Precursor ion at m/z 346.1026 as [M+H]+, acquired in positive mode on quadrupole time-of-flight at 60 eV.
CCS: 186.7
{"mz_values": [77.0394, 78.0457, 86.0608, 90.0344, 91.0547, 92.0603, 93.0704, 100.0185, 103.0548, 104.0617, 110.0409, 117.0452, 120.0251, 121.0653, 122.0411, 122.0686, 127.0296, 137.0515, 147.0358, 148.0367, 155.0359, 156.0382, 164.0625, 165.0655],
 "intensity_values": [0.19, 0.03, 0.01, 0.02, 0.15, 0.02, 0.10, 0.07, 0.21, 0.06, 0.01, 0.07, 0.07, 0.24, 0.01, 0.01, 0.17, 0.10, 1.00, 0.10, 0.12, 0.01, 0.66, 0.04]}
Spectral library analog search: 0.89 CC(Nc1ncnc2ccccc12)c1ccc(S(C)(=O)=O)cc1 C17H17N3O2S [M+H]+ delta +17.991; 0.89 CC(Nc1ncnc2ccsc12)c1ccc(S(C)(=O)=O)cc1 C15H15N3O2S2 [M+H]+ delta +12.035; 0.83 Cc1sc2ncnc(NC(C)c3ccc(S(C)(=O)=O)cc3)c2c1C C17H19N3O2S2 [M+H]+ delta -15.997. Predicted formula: C17H16FN3O2S. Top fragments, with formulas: 164.0625 C8H7FN3+; 147.0358 C8H4FN2+; 127.0296 C8H3N2+; 91.0547 C7H7+. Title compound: 8-fluoro-N-[1-(4-methanesulfonylphenyl)ethyl]quinazolin-4-amine. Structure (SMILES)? c1ccc(F)c2ncnc(NC(C)c3ccc(S(C)(=O)=O)cc3)c12.
